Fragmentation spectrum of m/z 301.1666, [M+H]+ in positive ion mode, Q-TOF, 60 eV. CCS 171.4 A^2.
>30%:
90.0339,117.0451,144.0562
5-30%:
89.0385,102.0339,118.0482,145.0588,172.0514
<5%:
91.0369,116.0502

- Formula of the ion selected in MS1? C16H21N4O2+
- What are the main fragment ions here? 172.0514 C9H6N3O+; 144.0562 C8H6N3+; 116.0502 C8H6N+; 102.0339 C7H4N+; 90.0339 C6H4N+; 89.0385 C7H5+
- Annotate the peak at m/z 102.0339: C7H4N+
- To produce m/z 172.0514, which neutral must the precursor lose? C7H15NO
- Which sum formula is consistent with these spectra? C16H20N4O2
- Calc. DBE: 9
- Tentative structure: COC1CN(C(=O)c2cccc(-c3ncn[nH]3)c2)CCC1C
